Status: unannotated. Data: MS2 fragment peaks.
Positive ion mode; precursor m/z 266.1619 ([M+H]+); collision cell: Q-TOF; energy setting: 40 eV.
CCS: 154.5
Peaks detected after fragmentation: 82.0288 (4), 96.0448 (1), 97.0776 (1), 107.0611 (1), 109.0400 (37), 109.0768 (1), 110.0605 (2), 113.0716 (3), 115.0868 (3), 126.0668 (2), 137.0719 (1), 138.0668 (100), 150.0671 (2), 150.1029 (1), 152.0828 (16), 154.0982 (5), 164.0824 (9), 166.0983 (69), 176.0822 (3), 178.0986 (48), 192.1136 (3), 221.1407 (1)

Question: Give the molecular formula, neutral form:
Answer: C12H19N5O2
Question: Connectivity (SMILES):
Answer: COc1ccnc(N2CCCN(CC(N)=O)CC2)n1
Question: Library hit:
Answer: 2-[4-(4-methoxypyrimidin-2-yl)-1,4-diazepan-1-yl]acetamide
